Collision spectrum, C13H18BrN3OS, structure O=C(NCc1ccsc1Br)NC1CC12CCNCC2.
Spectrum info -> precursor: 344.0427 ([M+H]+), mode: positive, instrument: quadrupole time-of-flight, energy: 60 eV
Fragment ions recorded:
68.0499 | 7 C4H6N+; 77.0390 | 13 C6H5+; 79.0546 | 9 C6H7+; 80.0502 | 7 C5H6N+; 81.0708 | 15 C6H9+; 82.0658 | 19 C5H8N+; 91.0551 | 11 C7H7+; 94.0659 | 14 C6H8N+;
95.0743 | 14 C6H9N+; 96.0036 | 20 C5H4S+; 110.0973 | 32 C7H12N+; 174.9215 | 100 C5H4BrS+
Ion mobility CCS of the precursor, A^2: 167.9
